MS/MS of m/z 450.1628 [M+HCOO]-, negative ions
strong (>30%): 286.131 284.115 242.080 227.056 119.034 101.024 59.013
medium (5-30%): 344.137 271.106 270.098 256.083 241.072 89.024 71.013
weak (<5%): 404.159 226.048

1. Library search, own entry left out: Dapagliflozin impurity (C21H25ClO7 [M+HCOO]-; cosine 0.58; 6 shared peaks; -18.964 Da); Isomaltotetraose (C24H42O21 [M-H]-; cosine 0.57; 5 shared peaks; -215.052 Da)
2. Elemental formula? C18H23N5O6
3. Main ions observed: 344.137 C16H18N5O4-; 286.131 C14H16N5O2-; 284.115 C14H14N5O2-; 119.034 C4H7O4-; 101.024 C4H5O3-; 89.024 C3H5O3-; 71.013 C3H3O2-; 59.013 C2H3O2-
4. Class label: Organoheterocyclic compounds / Pteridines and derivatives
5. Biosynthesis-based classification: Alkaloids; Pseudoalkaloids
6. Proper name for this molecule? Roseoflavin
7. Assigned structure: Cc1cc2nc3c(=O)[nH]c(=O)nc-3n(CC(O)C(O)C(O)CO)c2cc1N(C)C
8. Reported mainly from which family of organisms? Streptomycetaceae
9. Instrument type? Orbitrap ID-X
10. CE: stepped or merged NCE 15/20/60
